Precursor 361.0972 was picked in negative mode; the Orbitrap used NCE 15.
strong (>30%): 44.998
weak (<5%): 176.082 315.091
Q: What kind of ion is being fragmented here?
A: [M+HCOO]-
Q: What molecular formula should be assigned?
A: C15H16N4O2S
Q: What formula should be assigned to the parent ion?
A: C16H17N4O4S-
Q: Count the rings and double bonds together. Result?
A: 10
Q: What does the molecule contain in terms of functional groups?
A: urea, furan, thiophene, pyrazole
Q: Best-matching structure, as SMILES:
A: Cn1nccc1-c1ccc(CNC(=O)NCc2cccs2)o1
